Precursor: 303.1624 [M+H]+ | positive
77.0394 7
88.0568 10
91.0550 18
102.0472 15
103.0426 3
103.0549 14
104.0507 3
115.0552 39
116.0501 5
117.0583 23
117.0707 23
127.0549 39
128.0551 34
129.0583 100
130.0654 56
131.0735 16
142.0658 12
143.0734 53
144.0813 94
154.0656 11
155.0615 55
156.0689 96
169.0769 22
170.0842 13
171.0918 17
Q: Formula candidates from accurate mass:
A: C16H19FN4O (+2.8 ppm), C17H28Cl2 (-5.6 ppm), C12H25ClF2N2O2 (-7.1 ppm), C15H23FO5 (+7.2 ppm); 22 CHNOPSFCl formulas within 10 ppm
Q: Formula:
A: C16H19FN4O
Q: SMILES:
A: Cc1ccccc1-n1nccc1CN1CC(F)CC1C(N)=O
Q: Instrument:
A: Bruker timsTOF Pro 2
Q: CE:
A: 60 eV
Q: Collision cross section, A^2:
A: 165.3
